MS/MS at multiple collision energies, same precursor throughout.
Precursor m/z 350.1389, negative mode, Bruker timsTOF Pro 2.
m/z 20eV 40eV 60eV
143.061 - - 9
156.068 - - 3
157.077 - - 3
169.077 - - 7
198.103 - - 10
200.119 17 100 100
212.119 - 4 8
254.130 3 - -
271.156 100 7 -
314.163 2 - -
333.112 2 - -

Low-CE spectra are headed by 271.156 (C15H19N4O-); high-CE spectra are headed by 200.119 (C12H14N3-).
What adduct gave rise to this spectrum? [M+Cl]-. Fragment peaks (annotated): 271.156 C15H19N4O-; 200.119 C12H14N3-. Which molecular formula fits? C16H21N5O2. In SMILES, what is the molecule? NC(=O)NC(=O)CCN1CCC(c2nc3ccccc3[nH]2)CC1. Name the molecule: {3-[4-(1H-1,3-benzodiazol-2-yl)piperidin-1-yl]propanoyl}urea.
